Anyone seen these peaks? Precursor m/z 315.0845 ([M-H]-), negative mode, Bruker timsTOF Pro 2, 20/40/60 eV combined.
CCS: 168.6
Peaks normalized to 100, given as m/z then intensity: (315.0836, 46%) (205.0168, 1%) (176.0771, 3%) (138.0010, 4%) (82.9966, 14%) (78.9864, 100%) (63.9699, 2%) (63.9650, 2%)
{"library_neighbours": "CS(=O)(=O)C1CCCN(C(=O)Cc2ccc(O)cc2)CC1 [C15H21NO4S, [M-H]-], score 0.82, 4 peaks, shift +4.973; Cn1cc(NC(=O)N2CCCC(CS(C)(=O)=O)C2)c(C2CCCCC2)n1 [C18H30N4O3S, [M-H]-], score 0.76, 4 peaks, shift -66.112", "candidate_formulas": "C13H20N2O3S2 (+0.8 ppm), C12H20Cl2F2N2O (-0.9 ppm), C21H16OS (-1.3 ppm), C12H22ClFO4S (+2.0 ppm), C13H23ClF2S2 (+6.3 ppm); 65 CHNOPSFCl formulas within 10 ppm", "formula": "C13H20N2O3S2", "fragments": "138.0010 C6H4NOS-, 82.9966 C4H3S-, 78.9864 CH3O2S-", "smiles": "s1cccc1CNC(=O)N1CCCC(S(C)(=O)=O)CC1"}
